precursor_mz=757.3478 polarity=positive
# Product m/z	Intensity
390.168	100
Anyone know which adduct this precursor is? [2M+Na]+
Determine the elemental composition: C22H25NO4
Peak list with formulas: 390.168 C22H25NNaO4+
Which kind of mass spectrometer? Bruker timsTOF Pro 2
CE: 20 eV
Collision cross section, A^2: 277.3
